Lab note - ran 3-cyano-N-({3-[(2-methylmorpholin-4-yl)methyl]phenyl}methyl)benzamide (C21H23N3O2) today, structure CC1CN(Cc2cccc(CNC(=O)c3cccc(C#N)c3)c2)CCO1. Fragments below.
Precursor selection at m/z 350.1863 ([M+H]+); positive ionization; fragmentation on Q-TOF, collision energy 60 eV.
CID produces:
• 75.024 | 0.04 (C6H3+)
• 77.039 | 0.04 (C6H5+)
• 91.055 | 0.05 (C7H7+)
• 92.062 | 0.03 (C7H8+)
• 102.034 | 0.84 (C7H4N+)
• 118.066 | 0.03 (C8H8N+)
• 119.073 | 0.10 (C8H9N+)
• 120.045 | 0.03 (C7H6NO+)
• 121.065 | 0.02
• 130.029 | 1.00 (C8H4NO+)
• 130.042 | 0.14
CCS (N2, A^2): 183.9
